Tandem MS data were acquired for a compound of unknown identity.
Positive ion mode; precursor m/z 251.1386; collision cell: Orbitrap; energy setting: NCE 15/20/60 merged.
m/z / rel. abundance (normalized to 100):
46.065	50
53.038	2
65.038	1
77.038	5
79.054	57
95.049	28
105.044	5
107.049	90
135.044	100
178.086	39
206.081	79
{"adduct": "[M+H]+", "precursor_ion": "C13H19N2O3+", "neutral_losses": "C2H7N (dimethylamine or ethylamine) to 206.081", "formula": "C13H18N2O3", "groups": "amide, furan", "smiles": "CC(NC(=O)c1ccoc1C1CC1)C(=O)N(C)C"}
